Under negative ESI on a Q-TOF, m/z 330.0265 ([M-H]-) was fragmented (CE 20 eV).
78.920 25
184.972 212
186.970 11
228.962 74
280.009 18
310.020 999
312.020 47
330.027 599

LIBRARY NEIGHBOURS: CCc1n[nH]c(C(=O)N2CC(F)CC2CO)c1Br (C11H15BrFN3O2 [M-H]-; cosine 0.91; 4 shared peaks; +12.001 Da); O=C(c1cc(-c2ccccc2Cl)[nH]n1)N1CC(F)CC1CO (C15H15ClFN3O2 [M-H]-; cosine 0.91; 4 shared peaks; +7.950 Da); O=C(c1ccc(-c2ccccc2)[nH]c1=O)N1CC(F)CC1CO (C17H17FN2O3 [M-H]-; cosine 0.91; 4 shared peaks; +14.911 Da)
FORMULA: C12H15BrFN3O2
PRECURSOR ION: C12H14BrFN3O2-
FRAGMENTS: 310.020 C12H13BrN3O2-, 228.962 C7H6BrN2O2-, 184.972 C6H6BrN2-
SMILES: O=C(c1[nH]nc(C2CC2)c1Br)N1CC(F)CC1CO
